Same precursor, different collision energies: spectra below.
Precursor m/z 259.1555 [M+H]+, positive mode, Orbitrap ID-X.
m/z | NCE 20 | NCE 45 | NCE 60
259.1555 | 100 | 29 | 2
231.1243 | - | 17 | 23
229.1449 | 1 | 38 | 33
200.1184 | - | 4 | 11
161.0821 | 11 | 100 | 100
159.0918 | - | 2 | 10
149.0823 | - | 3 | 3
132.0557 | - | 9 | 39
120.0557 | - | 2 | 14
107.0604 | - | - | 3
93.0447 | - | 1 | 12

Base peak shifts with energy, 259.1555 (C14H19N4O+) first, then 161.0821 (C8H9N4+) at the top of the ramp.
Question: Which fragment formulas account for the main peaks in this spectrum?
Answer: 231.1243 C12H15N4O+; 229.1449 C13H17N4+; 200.1184 C12H14N3+; 161.0821 C8H9N4+; 132.0557 C7H6N3+; 120.0557 C6H6N3+
Question: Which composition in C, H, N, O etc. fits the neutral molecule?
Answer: C14H18N4O
Question: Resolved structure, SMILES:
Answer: Cc1nc(N2CCC3(CCO3)CC2)c2cc[nH]c2n1
Question: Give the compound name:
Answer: 7-{2-methyl-7H-pyrrolo[2,3-d]pyrimidin-4-yl}-1-oxa-7-azaspiro[3.5]nonane
